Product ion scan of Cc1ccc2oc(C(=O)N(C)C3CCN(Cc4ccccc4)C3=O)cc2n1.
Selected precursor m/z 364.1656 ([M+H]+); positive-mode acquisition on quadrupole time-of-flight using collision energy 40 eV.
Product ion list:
**Intense [30-100%]** 91.0546	134.0606	160.0402	364.1667
**Moderate [5-30%]** 120.0812	162.0559	189.1027	191.0822	203.1190	217.0984	250.0878
**Faint [0-5%]** 104.0497	133.0527	158.0610
